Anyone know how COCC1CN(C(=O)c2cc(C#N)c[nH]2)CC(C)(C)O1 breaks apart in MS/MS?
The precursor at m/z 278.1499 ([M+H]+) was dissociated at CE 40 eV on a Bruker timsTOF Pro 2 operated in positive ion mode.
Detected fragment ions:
{"mzs": [71.0490, 82.0651, 84.0808, 86.0966, 91.0297, 93.0702, 108.0816, 110.0966, 119.0242, 128.1069, 142.1232, 160.1335], "intensities": [7, 8, 100, 15, 11, 5, 6, 18, 77, 21, 5, 21]}
Ion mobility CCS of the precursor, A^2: 167.5
